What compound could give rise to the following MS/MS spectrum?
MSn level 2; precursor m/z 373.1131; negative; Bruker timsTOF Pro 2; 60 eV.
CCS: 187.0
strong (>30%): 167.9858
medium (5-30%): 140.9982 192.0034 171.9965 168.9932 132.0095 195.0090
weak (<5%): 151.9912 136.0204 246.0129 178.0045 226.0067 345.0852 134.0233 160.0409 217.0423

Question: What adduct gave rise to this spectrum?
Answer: [M-H]-
Question: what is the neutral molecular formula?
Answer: C17H21ClF2N2O3
Question: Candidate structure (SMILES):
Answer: O=C(Nc1ccc(OC(F)F)c(Cl)c1)C1COCCN1CC1CCC1
